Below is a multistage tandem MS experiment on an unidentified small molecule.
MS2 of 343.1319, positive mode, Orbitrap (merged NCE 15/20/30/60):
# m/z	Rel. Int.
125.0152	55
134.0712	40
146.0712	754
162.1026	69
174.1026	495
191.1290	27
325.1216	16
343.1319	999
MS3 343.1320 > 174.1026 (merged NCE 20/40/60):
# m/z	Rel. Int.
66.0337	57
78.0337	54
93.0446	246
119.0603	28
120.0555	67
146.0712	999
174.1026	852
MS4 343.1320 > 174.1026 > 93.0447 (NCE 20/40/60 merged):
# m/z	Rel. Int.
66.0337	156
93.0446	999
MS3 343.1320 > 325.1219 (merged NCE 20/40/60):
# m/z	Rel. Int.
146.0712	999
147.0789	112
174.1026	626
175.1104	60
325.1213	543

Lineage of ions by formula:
C18H20ClN4O+ -(C8H8ClNO)-> C10H12N3+
C18H20ClN4O+ -(H2O)-> C18H18ClN4+
{"adduct": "[M+H]+", "formula": "C18H19ClN4O", "name": "2-(4-CHLOROPHENYL)-N-(2-{3-ETHYL-3H-IMIDAZO[4,5-B]PYRIDIN-2-YL}ETHYL)ACETAMIDE", "smiles": "CCn1c(CCNC(=O)Cc2ccc(Cl)cc2)nc2cccnc21"}
